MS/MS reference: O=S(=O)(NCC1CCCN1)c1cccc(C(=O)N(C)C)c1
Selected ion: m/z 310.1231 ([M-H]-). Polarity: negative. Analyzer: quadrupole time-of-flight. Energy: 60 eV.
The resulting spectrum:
LARGE [above 30% of base peak]	63.964 [O2S-] 148.077 [C9H10NO-]
MEDIUM [5-30%]	64.970 [HO2S-] 105.058 [C7H7N-] 106.042 163.088 212.038 [C9H10NO3S-]
Ion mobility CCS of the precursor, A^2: 176.8
